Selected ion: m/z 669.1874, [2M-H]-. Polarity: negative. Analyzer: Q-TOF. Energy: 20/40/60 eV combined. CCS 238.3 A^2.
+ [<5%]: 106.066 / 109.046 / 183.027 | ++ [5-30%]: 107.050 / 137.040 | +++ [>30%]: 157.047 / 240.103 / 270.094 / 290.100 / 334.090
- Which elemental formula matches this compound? C17H15F2NO4
- Compound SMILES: O=C(O)Cc1cccc(NC(=O)Cc2cccc(OC(F)F)c2)c1
